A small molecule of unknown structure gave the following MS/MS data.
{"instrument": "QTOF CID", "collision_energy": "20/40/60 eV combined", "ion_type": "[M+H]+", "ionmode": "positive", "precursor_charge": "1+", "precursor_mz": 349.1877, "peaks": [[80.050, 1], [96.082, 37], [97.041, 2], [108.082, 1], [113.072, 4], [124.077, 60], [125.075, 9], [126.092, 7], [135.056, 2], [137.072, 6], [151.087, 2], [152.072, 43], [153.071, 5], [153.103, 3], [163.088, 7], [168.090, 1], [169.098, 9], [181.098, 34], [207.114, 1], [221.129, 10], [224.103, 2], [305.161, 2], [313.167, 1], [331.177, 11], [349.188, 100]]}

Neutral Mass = 348.1798
Fragments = 331.177 C17H23N4O3+; 181.098 C9H13N2O2+; 152.072 C8H10NO2+; 124.077 C7H10NO+; 96.082 C6H10N+
Formula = C17H24N4O4
Rdbe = 8
Groups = amide; pyrazole
Smiles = CCCc1nc(C)c(C(=O)NC2COCC2Oc2cnn(CC)c2)o1
